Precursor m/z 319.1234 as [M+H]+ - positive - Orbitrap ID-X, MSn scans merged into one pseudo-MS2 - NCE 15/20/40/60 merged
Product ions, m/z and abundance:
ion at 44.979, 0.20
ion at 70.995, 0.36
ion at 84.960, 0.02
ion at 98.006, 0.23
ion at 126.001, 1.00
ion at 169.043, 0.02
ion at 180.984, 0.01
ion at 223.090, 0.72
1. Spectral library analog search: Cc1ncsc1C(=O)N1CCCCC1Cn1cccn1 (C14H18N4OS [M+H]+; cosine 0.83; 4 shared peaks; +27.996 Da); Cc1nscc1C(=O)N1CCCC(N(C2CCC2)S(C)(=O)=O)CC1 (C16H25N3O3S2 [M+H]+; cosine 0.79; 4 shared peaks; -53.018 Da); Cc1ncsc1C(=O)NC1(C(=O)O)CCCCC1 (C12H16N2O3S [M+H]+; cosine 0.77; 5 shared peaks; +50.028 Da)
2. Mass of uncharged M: 318.1150
3. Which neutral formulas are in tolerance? C12H25ClFO4P (-0.6 ppm), C23H14N2 (+1.3 ppm), C20H15FN2O (-2.3 ppm), C15H18N4O2S (+3.4 ppm), C11H18N4O7 (-4.5 ppm); 30 CHNOPSFCl formulas within 5 ppm
4. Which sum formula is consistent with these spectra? C15H18N4O2S
5. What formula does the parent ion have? C15H19N4O2S+
6. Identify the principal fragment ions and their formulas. 223.090 C11H15N2OS+; 126.001 C5H4NOS+; 98.006 C4H4NS+
7. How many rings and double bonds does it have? 9
8. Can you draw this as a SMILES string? Cc1ncsc1C(=O)N1CCCC(COc2ncccn2)C1
